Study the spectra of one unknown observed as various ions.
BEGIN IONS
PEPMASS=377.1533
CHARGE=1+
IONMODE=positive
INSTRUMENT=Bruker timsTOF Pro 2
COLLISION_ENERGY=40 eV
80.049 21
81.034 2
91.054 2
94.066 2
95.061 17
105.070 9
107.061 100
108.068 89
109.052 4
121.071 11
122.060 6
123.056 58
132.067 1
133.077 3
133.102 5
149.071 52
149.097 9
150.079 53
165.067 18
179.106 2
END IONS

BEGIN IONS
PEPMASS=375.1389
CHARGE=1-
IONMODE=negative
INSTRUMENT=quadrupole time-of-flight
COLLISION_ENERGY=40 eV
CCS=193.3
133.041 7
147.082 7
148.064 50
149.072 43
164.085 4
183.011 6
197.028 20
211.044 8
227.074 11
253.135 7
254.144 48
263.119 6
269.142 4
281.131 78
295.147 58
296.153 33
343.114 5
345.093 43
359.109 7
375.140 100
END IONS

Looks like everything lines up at 376.1460 from 377.1533 as [M+H]+, 376.1462 from 375.1389 as [M-H]- neutral.
Question: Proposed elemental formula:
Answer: C19H24N2O4S
Question: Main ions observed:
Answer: from the [M+H]+ precursor, 150.079 C8H10N2O+; 149.071 C8H9N2O+; 108.068 C6H8N2+; 107.061 C6H7N2+; 105.070 C8H9+
Question: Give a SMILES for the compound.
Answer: c1(NC(C)=O)ccc(NS(=O)(=O)c2cc(C(C)C)c(C)cc2OC)cc1
